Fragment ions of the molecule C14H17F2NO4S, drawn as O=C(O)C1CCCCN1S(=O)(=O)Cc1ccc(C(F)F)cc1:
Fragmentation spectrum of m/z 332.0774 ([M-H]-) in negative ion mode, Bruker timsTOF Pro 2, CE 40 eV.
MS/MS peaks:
{"peaks": [[79.958, 31], [82.961, 21], [101.040, 46], [121.046, 267], [128.072, 999], [136.032, 34], [137.042, 33], [141.053, 129], [165.035, 145], [232.114, 92], [248.074, 21], [268.080, 111]]}
